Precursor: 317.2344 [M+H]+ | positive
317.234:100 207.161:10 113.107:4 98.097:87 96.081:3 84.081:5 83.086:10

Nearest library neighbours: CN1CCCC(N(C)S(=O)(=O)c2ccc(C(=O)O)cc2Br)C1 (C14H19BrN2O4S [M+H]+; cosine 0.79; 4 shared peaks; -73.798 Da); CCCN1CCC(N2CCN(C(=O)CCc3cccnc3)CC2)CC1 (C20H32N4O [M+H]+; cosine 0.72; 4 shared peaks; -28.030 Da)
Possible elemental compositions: C15H29FN4O2 (-1.0 ppm), C18H28N4O (+2.6 ppm), C8H26F2N10O (+3.8 ppm), C11H25FN10 (+7.4 ppm), C15H32N4OS (-8.1 ppm); 10 CHNOPSFCl formulas within 10 ppm
Which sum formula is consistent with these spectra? C18H28N4O
MS2 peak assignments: 207.161 C11H19N4+, 98.097 C6H12N+, 83.086 C6H11+
Count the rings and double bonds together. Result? 7
Proposed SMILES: O=C(CC1CCCC1)N(Cc1cncnc1)C1CCCNCC1
Instrument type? Bruker timsTOF Pro 2
Energy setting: 20/40/60 eV combined
Collision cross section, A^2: 183.5
